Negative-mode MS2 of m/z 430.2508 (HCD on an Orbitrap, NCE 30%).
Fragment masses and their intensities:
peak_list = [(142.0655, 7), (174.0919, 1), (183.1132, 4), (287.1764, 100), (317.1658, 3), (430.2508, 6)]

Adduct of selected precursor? [M-H]-
Which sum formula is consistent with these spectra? C27H33N3O2
Unsaturation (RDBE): 13
2D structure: CC(C)CCNC(=O)C1(C)CCc2ccccc2C(=O)N1CCc1c[nH]c2ccccc12
